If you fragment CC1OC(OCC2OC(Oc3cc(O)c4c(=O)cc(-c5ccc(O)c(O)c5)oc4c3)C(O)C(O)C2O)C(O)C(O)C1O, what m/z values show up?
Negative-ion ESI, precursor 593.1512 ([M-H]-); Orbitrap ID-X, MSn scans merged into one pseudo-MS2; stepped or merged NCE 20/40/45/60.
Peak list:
+++ (above 30% of base peak)	285.039
++ (5-30%)	284.031 [C15H8O6-], 151.004 [C7H3O4-], 133.030 [C8H5O2-], 109.030 [C6H5O2-], 107.014 [C6H3O2-], 65.003 [C4HO-], 63.024 [C5H3-]
+ (below 5%)	593.149 [C27H29O15-], 217.050, 199.040, 175.040 [C10H7O3-], 151.040 [C8H7O3-], 149.024 [C8H5O3-], 132.022 [C8H4O2-], 121.030 [C7H5O2-], 83.014 [C4H3O2-]
